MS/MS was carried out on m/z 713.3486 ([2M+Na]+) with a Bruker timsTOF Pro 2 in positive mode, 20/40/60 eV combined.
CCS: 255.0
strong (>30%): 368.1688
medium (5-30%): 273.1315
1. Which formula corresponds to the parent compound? C17H23N5O3
2. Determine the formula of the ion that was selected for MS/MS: C34H46N10NaO6+
3. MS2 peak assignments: 368.1688 C17H23N5NaO3+
